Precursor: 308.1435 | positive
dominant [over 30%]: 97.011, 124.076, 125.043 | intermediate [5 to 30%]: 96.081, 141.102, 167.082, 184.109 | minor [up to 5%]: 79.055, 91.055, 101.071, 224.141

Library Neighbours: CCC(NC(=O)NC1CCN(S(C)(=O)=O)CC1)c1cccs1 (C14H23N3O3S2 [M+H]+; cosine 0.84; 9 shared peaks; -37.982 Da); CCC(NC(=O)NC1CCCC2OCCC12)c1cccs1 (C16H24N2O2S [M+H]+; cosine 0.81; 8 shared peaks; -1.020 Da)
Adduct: [M+H]+
Candidate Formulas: C15H21N3O2S (+2.5 ppm), C11H21N3O7 (-5.6 ppm), C17H19F2NO2 (-7.0 ppm), C9H21ClF3N5O (-8.0 ppm), C12H25N3O2S2 (-8.5 ppm); 31 CHNOPSFCl formulas within 10 ppm
Formula: C15H21N3O2S
Fragments: 184.109 C8H14N3O2+; 125.043 C7H9S+; 124.076 C7H10NO+; 97.011 C5H5S+; 96.081 C6H10N+
Smiles: C(=O)(NC1CC(=O)N(C2CC2)C1)NC(CC)c1cccs1
Instrument: Bruker timsTOF Pro 2
Collision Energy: stepped 20/40/60 eV
Ccs: 171.0
